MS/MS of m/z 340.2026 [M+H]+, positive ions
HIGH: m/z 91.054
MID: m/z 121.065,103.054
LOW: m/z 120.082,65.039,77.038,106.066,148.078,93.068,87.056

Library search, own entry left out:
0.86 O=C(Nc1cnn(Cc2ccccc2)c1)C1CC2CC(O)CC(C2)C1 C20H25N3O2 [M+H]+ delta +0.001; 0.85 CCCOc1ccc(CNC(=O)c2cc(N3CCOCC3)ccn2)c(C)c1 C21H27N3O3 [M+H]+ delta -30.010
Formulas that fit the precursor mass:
C12H27ClFN7O (+1.1 ppm), C20H25N3O2 (+1.9 ppm), C10H23F2N9O2 (+3.1 ppm), C15H23F2N7 (-8.8 ppm); 29 CHNOPSFCl formulas within 10 ppm
Predicted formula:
C20H25N3O2
Molecular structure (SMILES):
CCN1C(=O)CC(CNCc2ccccc2OC)C1c1cccnc1
Instrument:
Bruker timsTOF Pro 2
CE:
60 eV
CCS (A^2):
181.2
